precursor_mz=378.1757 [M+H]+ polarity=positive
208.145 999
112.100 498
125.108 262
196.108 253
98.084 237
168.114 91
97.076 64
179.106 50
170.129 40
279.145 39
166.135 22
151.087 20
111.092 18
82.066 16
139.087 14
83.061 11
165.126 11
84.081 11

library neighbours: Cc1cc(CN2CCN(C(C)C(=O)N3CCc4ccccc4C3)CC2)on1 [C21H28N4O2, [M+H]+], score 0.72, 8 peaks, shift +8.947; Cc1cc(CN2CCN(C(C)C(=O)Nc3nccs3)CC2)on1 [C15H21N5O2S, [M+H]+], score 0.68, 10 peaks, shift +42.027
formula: C15H22F3N5O3
name: 1-(2-{4-[(5-methyl-1,2-oxazol-3-yl)methyl]piperazin-1-yl}propanoyl)-3-(2,2,2-trifluoroethyl)urea
smiles: Cc1cc(CN2CCN(C(C)C(=O)NC(=O)NCC(F)(F)F)CC2)no1
instrument: Bruker timsTOF Pro 2
collision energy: 40 eV
ccs: 188.9
